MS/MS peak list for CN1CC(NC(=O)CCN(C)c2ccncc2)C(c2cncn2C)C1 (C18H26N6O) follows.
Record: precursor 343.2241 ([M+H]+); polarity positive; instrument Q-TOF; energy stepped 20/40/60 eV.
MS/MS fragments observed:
minor | 78.036 [C5H4N+] 80.048 109.077 [C6H9N2+] 111.083 122.070 123.056 [C6H7N2O+] 123.094 [C7H11N2+] 125.073 [C6H9N2O+] 178.101 [C9H12N3O+] 235.149 300.184 [C16H22N5O+]
moderate | 94.066 [C6H8N+] 107.062 [C6H7N2+]
major | 121.076 [C7H9N2+] 343.225 [C18H27N6O+]
